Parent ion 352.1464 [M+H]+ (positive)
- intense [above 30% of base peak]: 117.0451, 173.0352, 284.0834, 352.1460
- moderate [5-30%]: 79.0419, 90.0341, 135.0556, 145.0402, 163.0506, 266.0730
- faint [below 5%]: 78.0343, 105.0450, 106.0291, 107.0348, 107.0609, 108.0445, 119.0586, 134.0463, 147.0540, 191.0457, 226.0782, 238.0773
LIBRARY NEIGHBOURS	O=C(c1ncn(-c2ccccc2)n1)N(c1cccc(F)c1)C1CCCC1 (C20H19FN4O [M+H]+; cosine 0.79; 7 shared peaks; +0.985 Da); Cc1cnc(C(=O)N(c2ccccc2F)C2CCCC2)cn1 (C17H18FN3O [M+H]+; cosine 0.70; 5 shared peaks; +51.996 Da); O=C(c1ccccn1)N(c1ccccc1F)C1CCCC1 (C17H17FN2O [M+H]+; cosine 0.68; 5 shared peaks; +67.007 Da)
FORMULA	C20H18FN3O2
FRAGMENTS	284.0834 C15H11FN3O2+, 173.0352 C9H5N2O2+, 117.0451 C7H5N2+
RDBE	13
NAME	N-cyclopentyl-N-(4-fluorophenyl)-2-(pyridin-3-yl)-1,3-oxazole-4-carboxamide
SMILES	O=C(c1coc(-c2cccnc2)n1)N(c1ccc(F)cc1)C1CCCC1
INSTRUMENT	Bruker timsTOF Pro 2
COLLISION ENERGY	stepped 20/40/60 eV
CCS	184.3
